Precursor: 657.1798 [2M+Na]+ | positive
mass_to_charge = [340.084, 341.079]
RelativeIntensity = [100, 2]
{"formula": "C14H15N5O2S", "instrument": "Bruker timsTOF Pro 2", "collision_energy": "40 eV", "ccs": "236.8"}
